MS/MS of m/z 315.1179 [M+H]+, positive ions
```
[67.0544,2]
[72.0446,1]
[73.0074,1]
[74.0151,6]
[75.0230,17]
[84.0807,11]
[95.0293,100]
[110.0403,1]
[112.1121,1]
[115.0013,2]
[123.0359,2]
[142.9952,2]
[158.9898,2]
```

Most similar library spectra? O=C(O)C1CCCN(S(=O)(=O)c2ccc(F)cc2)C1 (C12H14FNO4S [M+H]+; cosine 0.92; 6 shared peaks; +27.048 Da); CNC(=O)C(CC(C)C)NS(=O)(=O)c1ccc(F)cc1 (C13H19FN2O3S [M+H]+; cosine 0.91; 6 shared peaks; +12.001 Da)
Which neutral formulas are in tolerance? C15H23O3PS (+0.2 ppm), C14H19FN2O3S (+1.9 ppm), C9H14F4N6O2 (-2.6 ppm), C10H18F3N4O2P (-4.2 ppm); 51 CHNOPSFCl formulas within 10 ppm
Give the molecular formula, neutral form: C14H19FN2O3S
The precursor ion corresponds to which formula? C14H20FN2O3S+
Note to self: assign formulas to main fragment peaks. 95.0293 C6H4F+, 84.0807 C5H10N+, 75.0230 C6H3+
Any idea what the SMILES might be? CCNC(=O)C1(NS(=O)(=O)c2ccc(F)cc2)CCCC1
Instrument: Bruker timsTOF Pro 2
Energy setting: 60 eV
Collision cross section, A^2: 167.1
